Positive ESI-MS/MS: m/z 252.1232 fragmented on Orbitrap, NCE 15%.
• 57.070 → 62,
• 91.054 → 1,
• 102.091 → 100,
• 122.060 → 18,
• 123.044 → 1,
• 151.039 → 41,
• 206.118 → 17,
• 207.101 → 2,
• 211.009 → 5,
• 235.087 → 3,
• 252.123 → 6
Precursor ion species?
[M+H]+
Formula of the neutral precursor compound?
C13H17NO4
Give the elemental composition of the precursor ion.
C13H18NO4+
Major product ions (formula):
206.118 C12H16NO2+; 151.039 C8H7O3+; 122.060 C7H8NO+; 102.091 C5H12NO+; 57.070 C4H9+
Tentative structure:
CC(C)(C)C(=O)NC(C(=O)O)c1ccc(O)cc1
